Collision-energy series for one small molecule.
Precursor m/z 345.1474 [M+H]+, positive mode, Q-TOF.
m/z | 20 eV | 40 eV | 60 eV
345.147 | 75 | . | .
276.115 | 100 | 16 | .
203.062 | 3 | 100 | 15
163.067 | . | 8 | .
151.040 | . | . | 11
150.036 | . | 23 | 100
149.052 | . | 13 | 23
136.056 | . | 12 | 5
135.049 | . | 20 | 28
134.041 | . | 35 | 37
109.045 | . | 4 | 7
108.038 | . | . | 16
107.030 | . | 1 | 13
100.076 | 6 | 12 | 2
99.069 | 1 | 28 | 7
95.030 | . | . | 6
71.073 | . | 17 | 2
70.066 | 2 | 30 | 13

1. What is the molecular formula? C16H17FN6O2
2. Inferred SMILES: CC1CNCC(c2nc(-c3ccc(Cn4cncn4)c(F)c3)no2)O1
